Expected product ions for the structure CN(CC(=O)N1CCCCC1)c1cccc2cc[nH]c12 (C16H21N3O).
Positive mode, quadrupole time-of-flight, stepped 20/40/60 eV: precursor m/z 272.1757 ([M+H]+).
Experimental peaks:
tall (over 30%): m/z 159.0924 [C10H11N2+]
medium (5 to 30%): m/z 144.0686 [C9H8N2+] 272.1766 [C16H22N3O+] 117.0577 [C8H7N+] 146.0842 [C9H10N2+] 143.0610 [C9H7N2+] 118.0646 [C8H8N+] 130.0656 [C9H8N+]
short (up to 5%): m/z 116.0497 [C8H6N+] 91.0543 187.0874 [C11H11N2O+] 104.0498
CCS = 165.4
